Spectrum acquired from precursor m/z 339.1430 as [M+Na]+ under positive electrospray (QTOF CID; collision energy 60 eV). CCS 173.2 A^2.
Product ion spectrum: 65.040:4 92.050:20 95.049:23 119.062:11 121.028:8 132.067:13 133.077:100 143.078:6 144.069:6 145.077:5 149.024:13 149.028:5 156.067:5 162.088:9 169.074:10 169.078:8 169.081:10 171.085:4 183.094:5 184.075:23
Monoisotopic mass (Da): 316.1535. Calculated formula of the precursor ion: C16H20N4NaO3+. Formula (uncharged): C16H20N4O3. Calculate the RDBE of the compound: 9. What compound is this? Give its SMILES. COCCc1noc(CN2CC(C)C(=O)Nc3ccccc32)n1. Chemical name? 5-{[3-(2-methoxyethyl)-1,2,4-oxadiazol-5-yl]methyl}-3-methyl-2,3,4,5-tetrahydro-1H-1,5-benzodiazepin-2-one.
